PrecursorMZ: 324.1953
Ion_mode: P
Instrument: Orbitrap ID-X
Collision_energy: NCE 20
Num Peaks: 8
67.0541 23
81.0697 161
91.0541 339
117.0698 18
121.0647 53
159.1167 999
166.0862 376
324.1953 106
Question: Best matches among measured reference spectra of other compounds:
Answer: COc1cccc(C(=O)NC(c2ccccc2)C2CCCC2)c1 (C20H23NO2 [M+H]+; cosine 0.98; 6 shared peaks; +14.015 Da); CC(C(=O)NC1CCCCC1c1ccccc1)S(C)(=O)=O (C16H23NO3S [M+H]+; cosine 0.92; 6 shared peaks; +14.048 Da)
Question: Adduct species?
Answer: [M+H]+
Question: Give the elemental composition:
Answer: C21H25NO2
Question: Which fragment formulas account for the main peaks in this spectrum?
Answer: 166.0862 C9H12NO2+, 159.1167 C12H15+, 121.0647 C8H9O+, 91.0541 C7H7+, 81.0697 C6H9+
Question: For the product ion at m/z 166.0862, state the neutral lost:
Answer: C12H14
